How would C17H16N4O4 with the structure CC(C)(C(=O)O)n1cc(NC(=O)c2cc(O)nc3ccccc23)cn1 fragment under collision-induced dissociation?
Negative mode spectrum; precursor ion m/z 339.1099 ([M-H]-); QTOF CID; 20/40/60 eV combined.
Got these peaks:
strong (>30%): 144.046 [C9H6NO-] 295.121 [C16H15N4O2-] 339.111 [C17H15N4O4-]
medium (5-30%): 116.051 [C8H6N-] 211.051 239.070 253.073 [C13H9N4O2-] 268.110
weak (<5%): 108.020 [C4H2N3O-] 169.041 [C10H5N2O-] 238.062 [C13H8N3O2-]
